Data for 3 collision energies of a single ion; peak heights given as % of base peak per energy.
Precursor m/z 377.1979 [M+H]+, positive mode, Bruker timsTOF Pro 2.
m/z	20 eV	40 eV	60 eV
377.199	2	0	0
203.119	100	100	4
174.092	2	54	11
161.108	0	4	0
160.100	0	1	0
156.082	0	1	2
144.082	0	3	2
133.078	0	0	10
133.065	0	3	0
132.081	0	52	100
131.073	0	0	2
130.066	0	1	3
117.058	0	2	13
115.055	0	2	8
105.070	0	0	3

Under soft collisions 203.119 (C12H15N2O+) leads; under hard collisions 132.081 (C9H10N+) leads.
{"fragments": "203.119 C12H15N2O+, 174.092 C11H12NO+, 133.078 C8H9N2+, 132.081 C9H10N+, 117.058 C8H7N+", "formula": "C22H24N4O2", "smiles": "c1cc(CC)ccc1-c1noc(CN2CCc3c(cccc3NC(C)=O)C2)n1"}
